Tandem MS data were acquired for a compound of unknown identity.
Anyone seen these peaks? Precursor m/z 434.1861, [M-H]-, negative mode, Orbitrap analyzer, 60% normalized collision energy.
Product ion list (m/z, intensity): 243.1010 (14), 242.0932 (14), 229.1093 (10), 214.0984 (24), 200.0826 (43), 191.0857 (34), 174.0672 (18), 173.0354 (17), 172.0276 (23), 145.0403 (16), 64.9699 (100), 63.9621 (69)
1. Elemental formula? C20H29N5O4S
2. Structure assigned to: 1-({2-METHYL-5-[4-(PYRROLIDINE-1-CARBONYL)-1H-PYRAZOL-5-YL]FURAN-3-YL}SULFONYL)-4-PROPYLPIPERAZINE
3. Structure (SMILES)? CCCN1CCN(S(=O)(=O)c2cc(-c3[nH]ncc3C(=O)N3CCCC3)oc2C)CC1
